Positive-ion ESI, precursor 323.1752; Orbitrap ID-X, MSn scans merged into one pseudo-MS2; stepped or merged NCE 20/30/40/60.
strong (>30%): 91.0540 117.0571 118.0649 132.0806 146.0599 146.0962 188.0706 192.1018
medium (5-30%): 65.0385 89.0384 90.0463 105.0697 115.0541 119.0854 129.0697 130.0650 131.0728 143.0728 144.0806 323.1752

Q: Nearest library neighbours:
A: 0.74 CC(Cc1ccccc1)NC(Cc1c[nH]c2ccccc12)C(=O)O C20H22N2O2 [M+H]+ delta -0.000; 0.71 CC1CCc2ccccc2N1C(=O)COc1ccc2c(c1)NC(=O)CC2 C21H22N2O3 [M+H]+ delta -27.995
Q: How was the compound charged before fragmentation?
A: [M+H]+
Q: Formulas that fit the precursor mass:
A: C20H22N2O2 (-0.6 ppm), C11H24FN6O2P (-1.0 ppm), C13H22N8S (-2.8 ppm), C15H22F4N2O (+3.4 ppm), C14H28Cl2N4 (-3.7 ppm); 14 CHNOPSFCl formulas within 5 ppm
Q: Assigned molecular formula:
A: C20H22N2O2
Q: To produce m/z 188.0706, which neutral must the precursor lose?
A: C9H13N
Q: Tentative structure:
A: CC(CNC(Cc1c[nH]c2ccccc12)C(=O)O)c1ccccc1
Q: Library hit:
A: N-(2-phenylpropyl)tryptophan
